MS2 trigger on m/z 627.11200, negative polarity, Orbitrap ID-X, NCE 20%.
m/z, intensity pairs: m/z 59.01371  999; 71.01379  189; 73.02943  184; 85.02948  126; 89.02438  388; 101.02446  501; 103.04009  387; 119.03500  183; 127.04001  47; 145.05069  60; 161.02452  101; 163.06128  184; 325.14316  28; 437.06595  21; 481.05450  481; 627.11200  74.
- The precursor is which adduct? [M-H]-
- Monoisotopic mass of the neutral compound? 628.1217
- Formulas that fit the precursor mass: C30H33Cl2F2O4PS (+1.7 ppm), C30H27ClF6N2S2 (-2.5 ppm), C33H24O13 (-3.8 ppm); 587 CHNOPSFCl formulas within 5 ppm
- So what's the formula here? C33H24O13
- What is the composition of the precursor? C33H23O13-
- What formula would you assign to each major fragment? 481.05450 C27H13O9-, 103.04009 C4H7O3-, 101.02446 C4H5O3-, 89.02438 C3H5O3-, 59.01371 C2H3O2-
- Signature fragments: 59.01371 = acetate or sugar cross-ring ion
- Compound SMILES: OC1C(Oc2ccc3ccc(=O)oc3c2-c2c(O)ccc3cc(Oc4ccc5ccc(=O)oc5c4)c(=O)oc23)OC(C)C(O)C1O
- Compound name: Edgeworoside A
- Biological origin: Edgeworthia chrysantha
